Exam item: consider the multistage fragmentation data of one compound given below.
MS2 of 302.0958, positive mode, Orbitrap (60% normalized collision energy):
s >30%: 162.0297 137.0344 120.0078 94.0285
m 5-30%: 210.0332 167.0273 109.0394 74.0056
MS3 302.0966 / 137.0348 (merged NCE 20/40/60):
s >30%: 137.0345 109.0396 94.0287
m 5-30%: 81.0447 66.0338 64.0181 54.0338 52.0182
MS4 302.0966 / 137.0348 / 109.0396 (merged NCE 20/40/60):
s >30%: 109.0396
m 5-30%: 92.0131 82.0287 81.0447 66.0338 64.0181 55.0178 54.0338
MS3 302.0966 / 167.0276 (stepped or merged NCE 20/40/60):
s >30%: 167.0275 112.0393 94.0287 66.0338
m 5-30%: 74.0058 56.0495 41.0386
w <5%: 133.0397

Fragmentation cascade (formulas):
C15H16N3O2S+, minus C8H9NO gives C7H7N2OS+
In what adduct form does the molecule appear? [M+H]+
Chemical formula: C15H15N3O2S
Assigned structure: c1(=O)nc(SC)[nH]c2c1C(c1ccc(C)cc1)CC(=O)N2
